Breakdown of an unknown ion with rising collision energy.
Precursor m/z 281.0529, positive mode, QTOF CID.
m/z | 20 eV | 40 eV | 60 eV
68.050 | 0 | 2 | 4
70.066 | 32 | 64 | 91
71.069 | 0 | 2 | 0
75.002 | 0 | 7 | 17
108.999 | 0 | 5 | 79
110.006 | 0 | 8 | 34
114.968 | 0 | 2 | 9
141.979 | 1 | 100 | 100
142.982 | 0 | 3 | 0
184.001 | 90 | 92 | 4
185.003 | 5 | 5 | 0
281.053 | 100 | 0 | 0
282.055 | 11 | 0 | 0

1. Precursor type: [M+H]+
2. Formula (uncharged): C11H12N4OS2
3. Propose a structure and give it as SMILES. O=C(Nc1nc(-c2cccs2)ns1)C1CCCN1
4. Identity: N-[3-(thiophen-2-yl)-1,2,4-thiadiazol-5-yl]pyrrolidine-2-carboxamide
